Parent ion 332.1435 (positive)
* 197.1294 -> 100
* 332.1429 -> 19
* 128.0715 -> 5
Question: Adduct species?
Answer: [M+H]+
Question: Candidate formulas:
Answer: C9H23ClFN7OS (+1.5 ppm), C17H21N3O2S (+2.3 ppm), C19H19F2NO2 (-6.5 ppm), C14H23Cl2N5 (+9.6 ppm); 55 CHNOPSFCl formulas within 10 ppm
Question: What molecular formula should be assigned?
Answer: C17H21N3O2S
Question: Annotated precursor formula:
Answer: C17H22N3O2S+
Question: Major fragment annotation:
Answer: 197.1294 C10H17N2O2+, 128.0715 C6H10NO2+
Question: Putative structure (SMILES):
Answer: O=C1OCCN1CCCN1CCCC1c1nc2ccccc2s1
Question: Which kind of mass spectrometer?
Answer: Bruker timsTOF Pro 2
Question: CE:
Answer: 20 eV
Question: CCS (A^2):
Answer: 173.7
